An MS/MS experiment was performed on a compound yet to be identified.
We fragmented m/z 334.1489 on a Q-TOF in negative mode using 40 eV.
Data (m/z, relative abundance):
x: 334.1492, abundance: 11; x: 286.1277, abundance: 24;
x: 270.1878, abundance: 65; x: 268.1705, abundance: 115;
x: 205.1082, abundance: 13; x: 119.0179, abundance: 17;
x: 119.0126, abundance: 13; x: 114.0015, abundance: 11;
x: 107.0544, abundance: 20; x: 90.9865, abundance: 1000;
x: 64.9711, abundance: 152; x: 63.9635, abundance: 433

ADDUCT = [M-H]-
FORMULA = C18H25NO3S
SMILES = C(c1ccccc1)C1CCCCC1NC(=O)C1CCS(=O)(=O)C1
